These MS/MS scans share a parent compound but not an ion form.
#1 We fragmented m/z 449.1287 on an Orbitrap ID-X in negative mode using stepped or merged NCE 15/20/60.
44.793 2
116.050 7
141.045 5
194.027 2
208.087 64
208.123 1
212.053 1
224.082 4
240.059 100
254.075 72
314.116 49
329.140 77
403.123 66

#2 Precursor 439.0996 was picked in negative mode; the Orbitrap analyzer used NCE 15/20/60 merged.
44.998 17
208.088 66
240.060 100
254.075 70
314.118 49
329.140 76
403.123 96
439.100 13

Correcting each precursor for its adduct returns 404.1305 from 449.1287 as [M+HCOO]-; 404.1302 from 439.0996 as [M+Cl]-.
- What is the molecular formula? C22H20N4O2S
- Which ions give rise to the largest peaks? from the [M+Cl]- precursor, 403.123 C22H19N4O2S-, 240.060 C13H10N3S-, 208.088 C13H10N3-
- Inferred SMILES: COc1ccc(NC(=O)CSc2cc(C)nc3c(-c4ccccc4)cnn23)cc1
